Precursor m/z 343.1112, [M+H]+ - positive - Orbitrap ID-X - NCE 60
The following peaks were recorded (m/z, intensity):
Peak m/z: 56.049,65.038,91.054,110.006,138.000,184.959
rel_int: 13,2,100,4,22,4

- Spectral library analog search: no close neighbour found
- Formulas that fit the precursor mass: C18H18N2O3S (+0.3 ppm), C17H20ClFO4 (+1.5 ppm), C21H14F4 (+2.2 ppm), C18H16ClFN4 (-2.4 ppm), C12H19N6O2PS (+3.3 ppm); 45 CHNOPSFCl formulas within 5 ppm
- Molecular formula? C18H18N2O3S
- Count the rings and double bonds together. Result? 11
- SMILES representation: CC1=C(C(=O)OCc2ccccc2)C(c2ccsc2)NC(=O)N1C
